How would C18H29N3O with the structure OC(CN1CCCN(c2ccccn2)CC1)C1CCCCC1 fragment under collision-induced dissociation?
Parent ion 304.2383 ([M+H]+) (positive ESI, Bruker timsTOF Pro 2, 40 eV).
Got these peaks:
135.092:100[C8H11N2+] 107.061:48[C6H7N2+] 72.082:12[C4H10N+] 121.077:7[C7H9N2+] 147.093:7[C9H11N2+] 161.108:6[C10H13N2+] 184.170:6[C11H22NO+] 133.077:6[C8H9N2+] 78.035:5[C5H4N+] 163.124:5[C10H15N2+] 166.160:4[C11H20N+] 123.092:4[C7H11N2+] 109.102:4[C8H13+] 164.144:3[C11H18N+]
Ion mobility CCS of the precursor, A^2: 174.7
